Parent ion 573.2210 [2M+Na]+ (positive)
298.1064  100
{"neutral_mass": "275.1158", "formula": "C15H17NO4", "instrument": "Bruker timsTOF Pro 2", "collision_energy": "20 eV", "ccs": "228.5"}
